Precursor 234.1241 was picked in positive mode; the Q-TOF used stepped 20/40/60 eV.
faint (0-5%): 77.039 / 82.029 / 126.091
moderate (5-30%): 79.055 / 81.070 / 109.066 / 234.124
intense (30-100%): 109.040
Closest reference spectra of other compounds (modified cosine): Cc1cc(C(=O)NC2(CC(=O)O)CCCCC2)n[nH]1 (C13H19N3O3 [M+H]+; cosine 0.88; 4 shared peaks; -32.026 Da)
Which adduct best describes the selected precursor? [M+H-CH3OH]+
Candidate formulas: C13H19N3O3 (+1.5 ppm), C11H21F2N3S (+2.3 ppm), C7H20N7O2P (+5.4 ppm), C12H24ClNO3 (-5.4 ppm); 10 CHNOPSFCl formulas within 10 ppm
Elemental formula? C13H19N3O3
Q: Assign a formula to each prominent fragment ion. 109.066 C7H9O+; 109.040 C5H5N2O+; 81.070 C6H9+; 79.055 C6H7+; 77.039 C6H5+
Translate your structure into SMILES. COC(=O)C1CCCCC1NC(=O)c1cn[nH]c1C
